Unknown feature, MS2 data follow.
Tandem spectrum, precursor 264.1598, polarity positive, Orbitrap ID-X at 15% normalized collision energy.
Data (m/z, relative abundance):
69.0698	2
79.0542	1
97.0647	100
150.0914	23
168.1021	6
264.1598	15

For [M+H]+ the neutral molecule weighs 264.1598 - 1.0073 = 263.1525.
Formula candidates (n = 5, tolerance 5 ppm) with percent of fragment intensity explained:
C8H21N7OS -1.2 ppm, 82%
C15H21NO3 +1.4 ppm, 100%
C12H22FNO4 -2.9 ppm, 77%
Under C15H21NO3, m/z 150.0914 reads as C9H12NO+; under C8H21N7OS it has no valid formula.
Record: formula C15H21NO3; mass accuracy +1.4 ppm; RDBE 6; chosen by fragment support.
Going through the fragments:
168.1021 C9H14NO2+, loss of C6H8O
150.0914 C9H12NO+, loss of C6H10O2
97.0647 C6H9O+, loss of C9H13NO2
Likely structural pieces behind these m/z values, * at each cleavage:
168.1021 *Nc1ccc(CCO)cc1OC
150.0914 *CCc1ccc(N*)c(OC)c1
97.0647 *C(=O)C1CC1(C)C
Formula C15H21NO3 - structure COc1cc(CCO)ccc1NC(=O)C1CC1(C)C.
